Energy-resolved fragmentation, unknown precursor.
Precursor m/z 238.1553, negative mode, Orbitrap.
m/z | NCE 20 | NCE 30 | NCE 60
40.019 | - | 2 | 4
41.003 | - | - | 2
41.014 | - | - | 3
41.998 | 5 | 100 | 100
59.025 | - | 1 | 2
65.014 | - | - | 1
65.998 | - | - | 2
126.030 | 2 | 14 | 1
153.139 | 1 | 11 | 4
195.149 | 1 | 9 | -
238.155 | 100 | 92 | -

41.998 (CNO-) becomes the base peak at high energy, while 238.155 (C12H20N3O2-) holds that role at low energy.
Ionized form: [M-H]-. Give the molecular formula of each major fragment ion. 126.030 C4H4N3O2-, 41.998 CNO-. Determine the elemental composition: C12H21N3O2. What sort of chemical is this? Organoheterocyclic compounds > Diazines > Pyrimidines and pyrimidine derivatives. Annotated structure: CCCCCCCCNc1cc(=O)[nH]c(=O)[nH]1.
